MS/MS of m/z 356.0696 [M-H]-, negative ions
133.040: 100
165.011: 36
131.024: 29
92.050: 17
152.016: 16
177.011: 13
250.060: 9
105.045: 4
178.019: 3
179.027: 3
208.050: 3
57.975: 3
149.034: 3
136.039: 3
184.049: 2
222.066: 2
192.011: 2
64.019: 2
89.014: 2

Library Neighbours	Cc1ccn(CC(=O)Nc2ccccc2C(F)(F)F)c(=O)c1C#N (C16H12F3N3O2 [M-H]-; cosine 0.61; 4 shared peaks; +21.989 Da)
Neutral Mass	357.0783
Formula	C17H15N3O4S
Fragments	165.011 C7H5N2OS-, 152.016 C7H6NOS-, 133.040 C7H5N2O-, 131.024 C7H3N2O-, 92.050 C6H6N-
Smiles	C(=O)(CSc1[nH]c(=O)cc(C)c1C#N)Nc1ccccc1C(=O)OC
Name	methyl 2-({[(3-cyano-4-methyl-6-oxo-1,6-dihydro-2-pyridinyl)sulfanyl]acetyl}amino)benzoate
Instrument	Orbitrap ID-X
Collision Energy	60% (normalized)
